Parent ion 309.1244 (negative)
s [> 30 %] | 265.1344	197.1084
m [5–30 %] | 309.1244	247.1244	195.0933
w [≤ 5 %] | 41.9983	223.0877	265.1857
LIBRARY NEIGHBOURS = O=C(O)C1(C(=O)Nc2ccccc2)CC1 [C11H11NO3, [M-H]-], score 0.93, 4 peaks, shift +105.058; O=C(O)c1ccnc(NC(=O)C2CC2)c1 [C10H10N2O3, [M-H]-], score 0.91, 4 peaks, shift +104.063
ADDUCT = [M-H]-
FORMULA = C18H18N2O3
GROUPS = carboxylic acid, amide, benzene ring, pyridine
SMILES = Cc1ccc(Cc2ccccn2)cc1NC(=O)C1(C(=O)O)CC1
INSTRUMENT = Orbitrap ID-X
COLLISION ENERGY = stepped or merged NCE 20/30/60
